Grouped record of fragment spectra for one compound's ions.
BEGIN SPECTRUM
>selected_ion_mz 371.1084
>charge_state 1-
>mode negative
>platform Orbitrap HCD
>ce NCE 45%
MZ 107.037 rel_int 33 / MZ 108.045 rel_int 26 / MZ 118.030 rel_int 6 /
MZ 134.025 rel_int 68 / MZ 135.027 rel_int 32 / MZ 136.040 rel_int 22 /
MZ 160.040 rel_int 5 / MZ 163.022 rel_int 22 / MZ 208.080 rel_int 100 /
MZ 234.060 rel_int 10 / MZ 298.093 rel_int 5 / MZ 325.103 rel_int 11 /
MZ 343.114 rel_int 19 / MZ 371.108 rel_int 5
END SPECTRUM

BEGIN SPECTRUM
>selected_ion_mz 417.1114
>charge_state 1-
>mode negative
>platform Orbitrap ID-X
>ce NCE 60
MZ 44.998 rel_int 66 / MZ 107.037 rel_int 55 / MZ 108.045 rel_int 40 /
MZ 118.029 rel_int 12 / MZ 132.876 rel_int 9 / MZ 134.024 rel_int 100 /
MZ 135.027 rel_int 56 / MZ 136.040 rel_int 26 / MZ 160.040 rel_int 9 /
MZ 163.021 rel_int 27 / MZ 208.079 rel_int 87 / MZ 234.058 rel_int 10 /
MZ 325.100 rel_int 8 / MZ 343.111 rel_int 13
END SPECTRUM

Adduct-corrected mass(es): 372.1157 from 371.1084 as [M-H]-, 372.1132 from 417.1114 as [M+HCOO]-.
- Candidate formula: C19H20N2O4S
- Exercise: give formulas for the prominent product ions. from the [M+HCOO]- precursor, 208.079 C11H14NOS-, 135.027 C8H7S-, 134.024 C7H4NO2-, 107.037 C6H5NO-, 44.998 CHO2-
- SMILES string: CN(C)C(=O)c1cc2c(s1)CCC(C(=O)Nc1ccc3c(c1)OCO3)C2
- What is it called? N5-(2H-1,3-BENZODIOXOL-5-YL)-N2,N2-DIMETHYL-4,5,6,7-TETRAHYDRO-1-BENZOTHIOPHENE-2,5-DICARBOXAMIDE
